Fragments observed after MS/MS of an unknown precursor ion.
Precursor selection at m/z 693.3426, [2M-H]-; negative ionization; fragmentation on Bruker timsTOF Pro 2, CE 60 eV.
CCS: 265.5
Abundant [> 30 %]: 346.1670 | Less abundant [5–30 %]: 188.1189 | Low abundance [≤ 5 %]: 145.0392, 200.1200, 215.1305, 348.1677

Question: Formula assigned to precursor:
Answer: C40H41N10O2-
Question: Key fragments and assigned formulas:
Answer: 346.1670 C20H20N5O-; 188.1189 C11H14N3-
Question: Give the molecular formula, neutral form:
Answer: C20H21N5O
Question: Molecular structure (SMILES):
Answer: N#Cc1ccc(C(=O)N2CC(c3nc(C4CC4)n[nH]3)C(C3CC3)C2)cc1
